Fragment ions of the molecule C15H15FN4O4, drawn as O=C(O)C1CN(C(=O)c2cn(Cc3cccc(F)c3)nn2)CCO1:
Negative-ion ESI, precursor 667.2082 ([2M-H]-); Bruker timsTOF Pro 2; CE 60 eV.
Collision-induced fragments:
96.034 (43) 109.038 (42) 109.043 (123) 130.051 (999)[C5H8NO3-] 261.100 (56)
